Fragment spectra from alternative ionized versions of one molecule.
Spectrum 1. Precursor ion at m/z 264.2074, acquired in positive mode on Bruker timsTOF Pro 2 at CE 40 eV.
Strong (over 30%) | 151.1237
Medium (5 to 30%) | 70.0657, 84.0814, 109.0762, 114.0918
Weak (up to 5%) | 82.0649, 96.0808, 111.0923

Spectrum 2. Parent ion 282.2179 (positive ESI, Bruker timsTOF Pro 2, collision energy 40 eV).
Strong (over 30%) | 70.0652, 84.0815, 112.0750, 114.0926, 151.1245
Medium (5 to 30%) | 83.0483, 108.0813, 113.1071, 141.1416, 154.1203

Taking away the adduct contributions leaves 281.2107 from 264.2074 as [M+H-H2O]+, 281.2106 from 282.2179 as [M+H]+.
Formula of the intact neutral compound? C15H27N3O2. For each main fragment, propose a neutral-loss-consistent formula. from the [M+H-H2O]+ precursor, 151.1237 C9H15N2+; 114.0918 C6H12NO+; 109.0762 C6H9N2+; 84.0814 C5H10N+; 70.0657 C4H8N+. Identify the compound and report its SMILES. O=C(CNCC1CCCO1)N(CC1CCCN1)C1CC1.
